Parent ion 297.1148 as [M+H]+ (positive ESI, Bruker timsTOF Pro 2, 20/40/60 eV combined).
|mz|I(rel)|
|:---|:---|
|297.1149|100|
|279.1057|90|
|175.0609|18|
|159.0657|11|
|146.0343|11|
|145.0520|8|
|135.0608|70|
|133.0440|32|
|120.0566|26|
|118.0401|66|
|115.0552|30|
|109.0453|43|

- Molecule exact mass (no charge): 296.1073
- Precursor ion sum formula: C16H14FN4O+
- Major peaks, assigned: 279.1057 C16H12FN4+; 175.0609 C8H7N4O+; 159.0657 C8H7N4+; 146.0343 C7H4N3O+; 135.0608 C9H8F+; 133.0440 C9H6F+; 118.0401 C6H4N3+; 109.0453 C7H6F+
- Can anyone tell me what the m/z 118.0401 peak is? C6H4N3+
- Which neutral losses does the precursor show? H2O (water) to 279.1057
- Do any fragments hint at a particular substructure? 109.0453 = fluorobenzyl
- Formula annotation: C16H13FN4O
- RDBE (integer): 12
- functional_groups: amide, benzene ring, imidazole, aryl fluoride
- Structure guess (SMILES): O=C(NC1CC1c1ccc(F)cc1)c1nccn2ccnc12
- Name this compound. N-[(1R,2S)-2-(4-fluorophenyl)cyclopropyl]imidazo[1,2-a]pyrazine-8-carboxamide
